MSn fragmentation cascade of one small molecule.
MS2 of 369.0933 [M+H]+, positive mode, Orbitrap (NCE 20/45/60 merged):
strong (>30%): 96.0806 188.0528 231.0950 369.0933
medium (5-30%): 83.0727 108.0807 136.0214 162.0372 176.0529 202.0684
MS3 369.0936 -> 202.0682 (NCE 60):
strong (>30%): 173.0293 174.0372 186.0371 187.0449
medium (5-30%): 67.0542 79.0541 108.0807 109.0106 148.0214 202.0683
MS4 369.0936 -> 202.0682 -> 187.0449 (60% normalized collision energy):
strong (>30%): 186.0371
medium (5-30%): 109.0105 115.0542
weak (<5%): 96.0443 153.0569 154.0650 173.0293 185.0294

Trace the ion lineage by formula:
C16H21N2O4S2+ -(C4H9NO4S)-> C12H12NS+ -(CH3)-> C11H9NS+
FORMULA: C16H20N2O4S2
SMILES: O=C(O)CS(=O)(=O)CCN1CCC(c2nc3ccccc3s2)CC1
